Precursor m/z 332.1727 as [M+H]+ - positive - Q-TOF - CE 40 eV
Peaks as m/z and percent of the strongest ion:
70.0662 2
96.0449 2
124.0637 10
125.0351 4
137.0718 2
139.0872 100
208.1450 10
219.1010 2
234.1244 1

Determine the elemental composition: C16H21N5O3. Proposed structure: Cc1conc1NC(=O)N1CCC(Oc2cccnc2N(C)C)C1.
